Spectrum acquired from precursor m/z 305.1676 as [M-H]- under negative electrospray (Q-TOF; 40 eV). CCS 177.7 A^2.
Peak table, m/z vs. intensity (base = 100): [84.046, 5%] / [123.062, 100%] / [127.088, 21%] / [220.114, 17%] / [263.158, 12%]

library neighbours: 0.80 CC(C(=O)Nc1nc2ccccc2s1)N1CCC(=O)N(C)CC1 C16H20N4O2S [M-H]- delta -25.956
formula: C17H23FN2O2
smiles: CC(=O)N1CCC(C)(C(=O)NCCc2ccc(F)cc2C)C1
